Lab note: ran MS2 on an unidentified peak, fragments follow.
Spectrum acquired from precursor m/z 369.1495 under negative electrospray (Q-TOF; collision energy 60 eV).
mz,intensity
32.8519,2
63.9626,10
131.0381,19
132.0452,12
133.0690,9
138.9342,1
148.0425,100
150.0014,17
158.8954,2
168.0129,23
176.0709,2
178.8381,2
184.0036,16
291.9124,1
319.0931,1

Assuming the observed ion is [M+HCOO]-, M is 369.1495 - 44.9982 = 324.1513 Da.
Neutral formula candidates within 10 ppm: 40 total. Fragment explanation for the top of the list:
C16H24N2O3S +1.6 ppm, 88%
C14H21FN6S -6.0 ppm, 89%
C12H20N8OS +9.9 ppm, 88%
The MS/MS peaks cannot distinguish C16H24N2O3S from C14H21FN6S. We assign C16H24N2O3S (+1.6 ppm error, RDBE 6).
Formulas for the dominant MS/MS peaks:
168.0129 C7H6NO2S-, loss of C10H19NO3
150.0014 C7H4NOS-, loss of C10H21NO4
148.0425 C5H10NO2S-, loss of C12H15NO3
132.0452 C8H6NO-, loss of C9H19NO4S
131.0381 C8H5NO-, loss of C9H20NO4S
63.9626 O2S-, loss of C17H25N2O3
ID: CCCC(=O)NCc1cccc(S(=O)(=O)N2CCCCC2)c1  FORMULA: C16H24N2O3S
